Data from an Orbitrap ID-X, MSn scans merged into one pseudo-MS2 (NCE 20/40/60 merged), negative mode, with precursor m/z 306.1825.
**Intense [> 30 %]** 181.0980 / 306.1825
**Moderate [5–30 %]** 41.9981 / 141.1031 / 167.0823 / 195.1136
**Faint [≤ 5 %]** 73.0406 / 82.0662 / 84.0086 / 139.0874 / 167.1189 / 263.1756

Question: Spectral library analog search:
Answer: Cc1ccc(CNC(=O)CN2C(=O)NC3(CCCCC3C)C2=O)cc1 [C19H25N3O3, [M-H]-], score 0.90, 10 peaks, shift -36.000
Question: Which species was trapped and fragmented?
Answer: [M-H]-
Question: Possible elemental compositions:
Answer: C16H25N3O3 (+0.6 ppm), C14H27F2N3S (+1.3 ppm), C14H30NO4P (-4.8 ppm); 7 CHNOPSFCl formulas within 5 ppm
Question: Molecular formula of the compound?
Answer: C16H25N3O3
Question: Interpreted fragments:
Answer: 195.1136 C10H15N2O2-; 181.0980 C9H13N2O2-; 167.0823 C8H11N2O2-; 141.1031 C7H13N2O-; 41.9981 CNO-
Question: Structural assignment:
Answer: CC1CCCCC12NC(=O)N(CC(=O)NC1CCCC1)C2=O
